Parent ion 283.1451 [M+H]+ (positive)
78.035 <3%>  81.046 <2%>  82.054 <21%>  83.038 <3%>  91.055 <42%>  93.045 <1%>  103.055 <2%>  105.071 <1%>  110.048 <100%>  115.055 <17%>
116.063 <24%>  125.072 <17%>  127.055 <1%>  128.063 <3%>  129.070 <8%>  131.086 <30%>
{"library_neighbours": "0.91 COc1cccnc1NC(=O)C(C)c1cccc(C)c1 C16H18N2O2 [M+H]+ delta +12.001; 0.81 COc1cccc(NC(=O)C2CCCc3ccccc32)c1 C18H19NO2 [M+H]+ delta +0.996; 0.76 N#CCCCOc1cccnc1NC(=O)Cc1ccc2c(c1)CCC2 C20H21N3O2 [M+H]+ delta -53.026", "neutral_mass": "282.1368", "formula": "C17H18N2O2", "groups": "amide; methoxy; benzene ring; pyridine", "smiles": "c1ccc(OC)c(NC(=O)Cc2ccc3c(c2)CCC3)n1", "name": "2-(2,3-dihydro-1H-inden-5-yl)-N-(3-methoxypyridin-2-yl)acetamide", "instrument": "Bruker timsTOF Pro 2", "collision_energy": "60 eV", "ccs": "165.8"}
